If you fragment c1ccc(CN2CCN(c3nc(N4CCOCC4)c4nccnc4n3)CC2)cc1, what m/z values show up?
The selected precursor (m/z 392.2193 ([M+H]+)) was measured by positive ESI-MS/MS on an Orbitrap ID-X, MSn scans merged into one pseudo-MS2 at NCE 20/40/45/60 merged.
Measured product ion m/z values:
-----
[259.1298] 100
[392.2192] 31
[188.0929] 25
[174.0774] 23
[285.1456] 22
[91.0540] 20
[65.0385] 7
[215.1038] 5
-----
